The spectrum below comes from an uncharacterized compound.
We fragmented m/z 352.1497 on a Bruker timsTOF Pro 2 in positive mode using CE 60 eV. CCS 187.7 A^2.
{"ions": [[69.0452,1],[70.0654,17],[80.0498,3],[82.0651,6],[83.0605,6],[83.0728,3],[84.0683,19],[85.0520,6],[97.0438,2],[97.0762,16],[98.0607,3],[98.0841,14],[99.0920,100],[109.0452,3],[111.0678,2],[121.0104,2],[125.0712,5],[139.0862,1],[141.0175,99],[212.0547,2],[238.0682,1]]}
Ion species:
[M+H]+
State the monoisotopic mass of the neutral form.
351.1417
Label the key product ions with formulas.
141.0175 C7H6FS+; 99.0920 C5H11N2+; 84.0683 C4H8N2+
Write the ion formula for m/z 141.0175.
C7H6FS+
Formula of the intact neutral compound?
C17H22FN3O2S
Calc. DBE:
8
State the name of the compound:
2-(4-{2-[(4-fluorophenyl)sulfanyl]acetyl}piperazin-1-yl)-N-(prop-2-en-1-yl)acetamide
Please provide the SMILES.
C=CCNC(=O)CN1CCN(C(=O)CSc2ccc(F)cc2)CC1
